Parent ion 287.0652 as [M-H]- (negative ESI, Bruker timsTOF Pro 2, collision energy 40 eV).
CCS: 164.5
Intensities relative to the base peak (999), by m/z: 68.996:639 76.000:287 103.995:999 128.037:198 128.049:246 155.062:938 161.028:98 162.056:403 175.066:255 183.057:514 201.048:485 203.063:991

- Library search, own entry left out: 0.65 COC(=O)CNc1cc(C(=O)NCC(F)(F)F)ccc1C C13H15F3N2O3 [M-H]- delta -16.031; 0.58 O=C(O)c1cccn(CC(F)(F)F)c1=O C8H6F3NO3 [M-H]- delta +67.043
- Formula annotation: C12H11F3N2O3
- Structure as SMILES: O=C(NCC(F)(F)F)c1ccc(N2CCOC2=O)cc1
- Chemical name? 4-(2-oxo-1,3-oxazolidin-3-yl)-N-(2,2,2-trifluoroethyl)benzamide
